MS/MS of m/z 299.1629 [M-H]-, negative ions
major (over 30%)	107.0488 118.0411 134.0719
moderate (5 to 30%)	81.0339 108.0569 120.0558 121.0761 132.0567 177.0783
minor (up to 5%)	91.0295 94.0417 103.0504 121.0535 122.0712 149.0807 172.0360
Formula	C15H20N6O
Fragments	134.0719 C7H8N3-, 118.0411 C6H4N3-, 81.0339 C5H5O-
Smiles	CCc1nnc(C)cc1C(=O)N1CCCCC1c1nc[nH]n1
Instrument	Bruker timsTOF Pro 2
Collision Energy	60 eV
Ccs	171.2
